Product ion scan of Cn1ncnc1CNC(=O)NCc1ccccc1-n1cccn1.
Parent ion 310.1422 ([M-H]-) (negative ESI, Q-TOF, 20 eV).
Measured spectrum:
abundant [30-100%]: 198.0671,310.1436
less abundant [5-30%]: 116.0496,137.0469,143.0614,145.0781
low abundance [0-5%]: 82.0418,144.0447
Ion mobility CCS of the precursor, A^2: 173.4
